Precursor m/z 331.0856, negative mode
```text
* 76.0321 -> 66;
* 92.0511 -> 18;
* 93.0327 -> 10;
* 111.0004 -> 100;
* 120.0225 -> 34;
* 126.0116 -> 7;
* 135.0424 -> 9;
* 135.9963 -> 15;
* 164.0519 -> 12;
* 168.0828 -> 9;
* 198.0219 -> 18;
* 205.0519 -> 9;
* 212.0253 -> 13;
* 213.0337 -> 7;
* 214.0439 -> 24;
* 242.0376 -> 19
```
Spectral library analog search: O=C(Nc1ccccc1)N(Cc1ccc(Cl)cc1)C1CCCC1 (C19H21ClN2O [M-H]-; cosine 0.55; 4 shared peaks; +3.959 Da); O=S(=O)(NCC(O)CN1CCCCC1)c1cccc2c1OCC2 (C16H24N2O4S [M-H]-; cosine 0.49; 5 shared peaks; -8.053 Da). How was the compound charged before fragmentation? [M-H]-. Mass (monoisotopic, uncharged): 332.0928. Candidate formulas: C17H17ClN2O3 (+0.3 ppm), C15H19ClF2N2S (+1.0 ppm), C10H16N6O5S (+7.8 ppm); 81 CHNOPSFCl formulas within 10 ppm. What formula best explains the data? C17H17ClN2O3. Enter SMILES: CNC(=O)c1cc(Cl)ccc1NCc1cccc(C(=O)OC)c1. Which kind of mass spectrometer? Bruker timsTOF Pro 2. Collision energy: 60 eV. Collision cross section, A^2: 181.4.
